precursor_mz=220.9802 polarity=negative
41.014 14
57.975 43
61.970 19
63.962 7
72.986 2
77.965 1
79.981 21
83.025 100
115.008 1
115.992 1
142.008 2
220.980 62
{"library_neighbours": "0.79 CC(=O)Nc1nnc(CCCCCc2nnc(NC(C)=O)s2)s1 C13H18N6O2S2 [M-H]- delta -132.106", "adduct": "[M-H]-", "formula": "C4H6N4O3S2", "fragments": "79.981 H2NO2S-, 63.962 O2S-, 61.970 NOS-", "rdbe": "4", "smiles": "O=C(C)Nc1nnc(S(N)(=O)=O)s1", "name": "acetazolamide", "instrument": "Orbitrap ID-X, MSn scans merged into one pseudo-MS2", "collision_energy": "stepped or merged NCE 20/30/40/60"}
